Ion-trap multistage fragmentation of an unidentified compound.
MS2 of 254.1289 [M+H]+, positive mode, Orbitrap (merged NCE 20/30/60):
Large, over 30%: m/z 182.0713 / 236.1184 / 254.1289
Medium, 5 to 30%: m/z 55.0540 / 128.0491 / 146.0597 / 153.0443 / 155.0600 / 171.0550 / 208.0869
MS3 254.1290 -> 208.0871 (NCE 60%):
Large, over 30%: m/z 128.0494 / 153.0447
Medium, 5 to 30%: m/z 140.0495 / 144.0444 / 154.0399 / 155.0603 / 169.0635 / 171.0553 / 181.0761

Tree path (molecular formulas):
C15H16N3O+ -(C2H6O)-> C13H10N3+
FORMULA: C15H15N3O
SMILES: C1CN(c2nc3ccccc3cc2C#N)CCC1O
